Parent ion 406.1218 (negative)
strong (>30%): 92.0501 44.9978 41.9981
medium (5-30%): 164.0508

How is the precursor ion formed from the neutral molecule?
[M+HCOO]-
Formula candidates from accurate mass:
C18H17F2N3O3 (-0.6 ppm), C12H18F2N7O2P (+2.3 ppm), C13H20FN5O4S (+4.4 ppm); 46 CHNOPSFCl formulas within 5 ppm
State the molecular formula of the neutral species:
C18H17F2N3O3
Annotate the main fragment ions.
92.0501 C6H6N-, 41.9981 CNO-
Putative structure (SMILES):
COc1cc(F)c(C2CNC(=O)C2NC(=O)Nc2ccccc2)c(F)c1
Instrument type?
Orbitrap ID-X
Collision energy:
NCE 60%
